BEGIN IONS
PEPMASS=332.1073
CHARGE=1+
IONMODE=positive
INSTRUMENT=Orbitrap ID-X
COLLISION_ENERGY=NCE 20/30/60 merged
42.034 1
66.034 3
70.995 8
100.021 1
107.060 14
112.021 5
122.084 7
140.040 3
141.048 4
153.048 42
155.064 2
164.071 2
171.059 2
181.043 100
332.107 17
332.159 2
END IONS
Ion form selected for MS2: [M+H]+. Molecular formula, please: C16H17N3O3S. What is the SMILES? COC(=O)c1cccc(NC(=O)CSc2cc(C)nc(C)n2)c1.
